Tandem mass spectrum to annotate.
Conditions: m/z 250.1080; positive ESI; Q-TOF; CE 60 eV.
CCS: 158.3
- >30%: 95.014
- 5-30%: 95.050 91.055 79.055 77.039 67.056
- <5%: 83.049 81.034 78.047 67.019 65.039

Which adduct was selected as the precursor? [M+H-H2O]+. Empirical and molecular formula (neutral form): C13H17NO5. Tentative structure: O=C(NCC(C(=O)O)C1CCOCC1)c1ccoc1.
